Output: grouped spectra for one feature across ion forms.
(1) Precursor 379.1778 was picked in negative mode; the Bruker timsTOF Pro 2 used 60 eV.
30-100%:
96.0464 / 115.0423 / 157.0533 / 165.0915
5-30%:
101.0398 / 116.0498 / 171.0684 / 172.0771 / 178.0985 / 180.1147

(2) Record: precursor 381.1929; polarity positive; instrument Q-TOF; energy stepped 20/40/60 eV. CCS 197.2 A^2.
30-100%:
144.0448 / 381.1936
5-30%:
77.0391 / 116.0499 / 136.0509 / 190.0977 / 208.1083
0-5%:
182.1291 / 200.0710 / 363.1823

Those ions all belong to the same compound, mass 380.1851 from 379.1778 as [M-H]-, 380.1856 from 381.1929 as [M+H]+.
formula	C21H24N4O3
fragments	from the [M-H]- precursor, 180.1147 C9H14N3O-, 172.0771 C11H10NO-, 171.0684 C9H7N4-, 116.0498 C8H6N-, 96.0464 C5H6NO-
smiles	CCc1onc(-c2ccccc2)c1C(=O)Nc1cc(C2CCCOC2)nn1C
name	5-ethyl-N-[1-methyl-3-(oxan-3-yl)-1H-pyrazol-5-yl]-3-phenyl-1,2-oxazole-4-carboxamide
